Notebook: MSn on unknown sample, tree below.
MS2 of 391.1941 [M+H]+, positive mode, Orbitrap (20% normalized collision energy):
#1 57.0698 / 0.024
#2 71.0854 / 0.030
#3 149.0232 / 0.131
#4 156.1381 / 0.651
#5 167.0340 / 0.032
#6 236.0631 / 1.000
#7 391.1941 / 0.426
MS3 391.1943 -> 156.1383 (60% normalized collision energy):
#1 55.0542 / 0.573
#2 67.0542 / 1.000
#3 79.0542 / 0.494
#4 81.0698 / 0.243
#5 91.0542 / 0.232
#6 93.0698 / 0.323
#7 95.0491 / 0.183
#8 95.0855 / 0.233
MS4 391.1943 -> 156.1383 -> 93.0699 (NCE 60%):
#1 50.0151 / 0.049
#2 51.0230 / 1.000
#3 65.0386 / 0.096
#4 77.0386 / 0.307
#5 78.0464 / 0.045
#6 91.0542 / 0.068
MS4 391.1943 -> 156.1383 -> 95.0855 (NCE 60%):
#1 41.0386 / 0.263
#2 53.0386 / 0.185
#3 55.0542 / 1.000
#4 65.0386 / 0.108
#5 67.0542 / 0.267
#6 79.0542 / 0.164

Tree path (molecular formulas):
C20H25F2N4O2+ -(C11H7F2N3O)-> C9H18NO+ -(C2H9NO)-> C7H9+
C20H25F2N4O2+ -(C11H7F2N3O)-> C9H18NO+ -(C2H7NO)-> C7H11+
1. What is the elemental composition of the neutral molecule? C20H24F2N4O2
2. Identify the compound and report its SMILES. c1(-c2ccc(F)cc2F)cc(NC(=O)N2CCCC3(CCOCC3)C2)n(C)n1
